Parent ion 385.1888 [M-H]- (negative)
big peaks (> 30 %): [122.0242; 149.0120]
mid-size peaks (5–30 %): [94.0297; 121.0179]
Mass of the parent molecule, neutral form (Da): 386.1954. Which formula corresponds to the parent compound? C20H26N4O4. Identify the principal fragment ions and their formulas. 122.0242 C6H4NO2-, 94.0297 C5H4NO-. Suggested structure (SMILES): CCOc1ccc(NC(=O)C2CCC(=O)N(C)C2c2cnn(C)c2)cc1OC. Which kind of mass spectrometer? Bruker timsTOF Pro 2. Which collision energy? 60 eV. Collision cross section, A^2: 207.6.
